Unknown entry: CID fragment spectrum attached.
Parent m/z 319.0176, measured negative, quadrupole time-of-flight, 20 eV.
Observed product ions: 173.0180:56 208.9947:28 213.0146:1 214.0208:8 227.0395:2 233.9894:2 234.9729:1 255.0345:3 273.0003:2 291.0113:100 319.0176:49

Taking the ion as [M-H]-, the neutral mass is 319.0176 + 1.0073 = 320.0249 Da.
Accurate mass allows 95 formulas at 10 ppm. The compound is C12H9ClN6OS (+0.5 ppm, 11 rings plus double bonds).
Subformula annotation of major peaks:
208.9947 C9H6ClN2S-, loss of C3H2N4O
173.0180 C9H5N2S-, loss of C3H3ClN4O
Putative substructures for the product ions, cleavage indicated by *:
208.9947 *Nc1cccnc1-c1ccc(Cl)s1
173.0180 *Nc1cccnc1-c1ccc(*)s1
The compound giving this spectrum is N-[2-(5-chlorothiophen-2-yl)pyridin-3-yl]-2-(1H-1,2,3,4-tetrazol-1-yl)acetamide, C12H9ClN6OS, SMILES O=C(Cn1cnnn1)Nc1cccnc1-c1ccc(Cl)s1.
